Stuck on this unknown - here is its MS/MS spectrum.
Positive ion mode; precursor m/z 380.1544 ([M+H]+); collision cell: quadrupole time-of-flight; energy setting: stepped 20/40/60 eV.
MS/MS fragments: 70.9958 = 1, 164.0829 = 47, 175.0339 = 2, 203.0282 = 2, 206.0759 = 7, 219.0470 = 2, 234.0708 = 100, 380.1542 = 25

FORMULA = C20H21N5OS
SMILES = Cc1nn(C)c(=O)c(-c2nc(CN(C)Cc3ccc(C#N)cc3)cs2)c1C
